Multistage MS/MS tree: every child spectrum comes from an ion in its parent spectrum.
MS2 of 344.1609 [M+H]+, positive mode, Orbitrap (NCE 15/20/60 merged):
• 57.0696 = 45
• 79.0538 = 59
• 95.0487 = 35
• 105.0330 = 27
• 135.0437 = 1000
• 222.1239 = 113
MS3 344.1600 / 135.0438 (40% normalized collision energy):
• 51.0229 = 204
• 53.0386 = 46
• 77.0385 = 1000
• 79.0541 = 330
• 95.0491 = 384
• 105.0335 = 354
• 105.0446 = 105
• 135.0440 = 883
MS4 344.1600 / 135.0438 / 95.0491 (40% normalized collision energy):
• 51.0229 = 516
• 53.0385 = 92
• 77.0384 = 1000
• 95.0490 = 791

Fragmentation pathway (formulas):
C18H22N3O4+, minus C10H15N3O2 gives C8H7O2+, minus C2O gives C6H7O+
formula	C18H21N3O4
smiles	CC(C)(C)c1noc(C2CC(=O)N(Cc3ccc4c(c3)OCO4)C2)n1
